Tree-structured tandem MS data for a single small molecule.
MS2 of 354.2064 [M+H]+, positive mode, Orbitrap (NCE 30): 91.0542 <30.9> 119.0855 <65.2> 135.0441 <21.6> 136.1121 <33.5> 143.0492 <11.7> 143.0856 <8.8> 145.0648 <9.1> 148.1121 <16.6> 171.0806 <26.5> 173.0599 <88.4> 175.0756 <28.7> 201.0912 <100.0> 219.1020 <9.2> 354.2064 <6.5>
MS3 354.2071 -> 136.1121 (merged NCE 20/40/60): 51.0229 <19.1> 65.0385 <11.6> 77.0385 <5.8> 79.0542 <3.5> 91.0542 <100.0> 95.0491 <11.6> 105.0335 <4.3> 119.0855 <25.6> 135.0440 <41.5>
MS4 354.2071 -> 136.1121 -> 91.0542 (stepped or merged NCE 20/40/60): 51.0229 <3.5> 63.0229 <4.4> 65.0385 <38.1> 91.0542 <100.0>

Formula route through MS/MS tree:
C22H28NO3+ -(C13H14O3)-> C9H14N+ -(C2H7N)-> C7H7+
Q: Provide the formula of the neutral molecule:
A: C22H27NO3
Q: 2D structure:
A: C1COCCC1(CNCC(C)c1ccccc1)c1ccc2c(c1)OCO2
